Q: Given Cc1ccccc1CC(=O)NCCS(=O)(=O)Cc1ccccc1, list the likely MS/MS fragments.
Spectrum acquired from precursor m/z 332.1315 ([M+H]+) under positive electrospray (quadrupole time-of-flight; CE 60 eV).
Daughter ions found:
#m/z	int	assignment
65.0392	3
77.0390	17	C6H5+
79.0546	15	C6H7+
91.0547	100	C7H7+
103.0545	12	C8H7+
105.0703	86	C8H9+
106.0652	3	C7H8N+
165.0704	2
